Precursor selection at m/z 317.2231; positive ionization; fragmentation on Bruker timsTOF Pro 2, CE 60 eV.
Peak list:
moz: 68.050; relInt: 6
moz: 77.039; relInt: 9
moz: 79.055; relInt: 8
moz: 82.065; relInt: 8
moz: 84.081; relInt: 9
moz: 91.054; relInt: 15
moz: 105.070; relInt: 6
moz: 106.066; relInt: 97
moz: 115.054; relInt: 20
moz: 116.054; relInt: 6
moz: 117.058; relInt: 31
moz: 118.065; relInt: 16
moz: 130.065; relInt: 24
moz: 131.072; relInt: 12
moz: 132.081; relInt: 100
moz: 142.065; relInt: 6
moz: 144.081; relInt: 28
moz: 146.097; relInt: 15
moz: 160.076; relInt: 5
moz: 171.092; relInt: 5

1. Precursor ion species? [M+H]+
2. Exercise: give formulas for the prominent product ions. 132.081 C9H10N+; 117.058 C8H7N+; 106.066 C7H8N+
3. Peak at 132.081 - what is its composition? C9H10N+
4. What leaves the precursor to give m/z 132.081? C10H19NO2
5. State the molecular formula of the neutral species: C19H28N2O2
6. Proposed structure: CC(C)COC1CCN(C2CCc3ccccc3NC2=O)CC1
